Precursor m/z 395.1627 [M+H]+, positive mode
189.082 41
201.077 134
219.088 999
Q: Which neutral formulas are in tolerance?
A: C20H19FN6O2 (+0.2 ppm), C23H18N6O (+3.1 ppm), C15H27F5N2S2 (+4.7 ppm); 67 CHNOPSFCl formulas within 5 ppm
Q: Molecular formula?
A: C20H19FN6O2
Q: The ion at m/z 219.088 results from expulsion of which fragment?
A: C10H9FN2
Q: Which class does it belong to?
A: Haloquinolines
Q: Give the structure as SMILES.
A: O=C(NO)c1cnc(N2CC3C(C2)C3NCc2ccc3cc(F)ccc3n2)nc1
Q: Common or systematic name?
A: Nanatinostat
Q: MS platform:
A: Orbitrap ID-X
Q: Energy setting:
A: NCE 20%
